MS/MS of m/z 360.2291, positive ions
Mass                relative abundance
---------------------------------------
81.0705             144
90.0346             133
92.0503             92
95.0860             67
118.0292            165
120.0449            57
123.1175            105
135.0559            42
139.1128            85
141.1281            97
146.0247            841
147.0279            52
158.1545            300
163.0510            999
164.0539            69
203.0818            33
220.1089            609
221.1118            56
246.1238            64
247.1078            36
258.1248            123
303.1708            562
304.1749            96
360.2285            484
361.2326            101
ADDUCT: [M+H]+
CANDIDATE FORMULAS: C12H31ClFN7O2 (+1.8 ppm), C20H29N3O3 (+2.6 ppm), C17H30F5NO (-8.2 ppm); 27 CHNOPSFCl formulas within 10 ppm
FORMULA: C20H29N3O3
FRAGMENTS: 303.1708 C17H23N2O3+; 220.1089 C11H14N3O2+; 163.0510 C8H7N2O2+; 158.1545 C9H20NO+; 146.0247 C8H4NO2+; 118.0292 C7H4NO+; 90.0346 C6H4N+; 81.0705 C6H9+
SMILES: CC(C)CC1CC(NC(=O)Nc2cccc(C(=O)NC3CC3)c2)CCO1
NAME: N-cyclopropyl-3-({[2-(2-methylpropyl)oxan-4-yl]carbamoyl}amino)benzamide
INSTRUMENT: Bruker timsTOF Pro 2
COLLISION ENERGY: 20/40/60 eV combined
CCS: 197.6
